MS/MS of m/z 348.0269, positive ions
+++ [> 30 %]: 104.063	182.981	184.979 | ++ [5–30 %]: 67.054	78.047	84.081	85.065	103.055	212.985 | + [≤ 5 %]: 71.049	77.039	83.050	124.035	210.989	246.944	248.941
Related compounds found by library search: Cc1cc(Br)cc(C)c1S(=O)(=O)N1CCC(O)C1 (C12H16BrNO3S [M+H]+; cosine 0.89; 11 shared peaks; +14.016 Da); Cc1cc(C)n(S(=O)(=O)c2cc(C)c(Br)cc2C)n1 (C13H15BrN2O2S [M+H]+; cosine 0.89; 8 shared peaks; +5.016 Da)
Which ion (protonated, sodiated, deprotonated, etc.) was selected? [M+H]+
Which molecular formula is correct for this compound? C13H18BrNO3S
Canonical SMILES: c1(C)cc(Br)c(C)cc1S(=O)(=O)NCC1CCCO1
MS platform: Bruker timsTOF Pro 2
CE: 40 eV
Collision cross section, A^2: 168.7
